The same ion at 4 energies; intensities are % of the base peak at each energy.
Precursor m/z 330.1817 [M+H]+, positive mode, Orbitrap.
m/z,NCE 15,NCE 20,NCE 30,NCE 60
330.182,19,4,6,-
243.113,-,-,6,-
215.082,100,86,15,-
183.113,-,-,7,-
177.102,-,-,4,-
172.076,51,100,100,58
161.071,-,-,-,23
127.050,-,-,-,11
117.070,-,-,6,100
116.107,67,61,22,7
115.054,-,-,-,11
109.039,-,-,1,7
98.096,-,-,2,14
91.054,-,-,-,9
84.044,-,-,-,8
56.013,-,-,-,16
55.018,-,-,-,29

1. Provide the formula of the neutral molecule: C18H23N3O3
2. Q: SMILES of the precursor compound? CC1CN(C(=O)NC(C)c2ncc(-c3ccccc3)o2)CC(C)O1
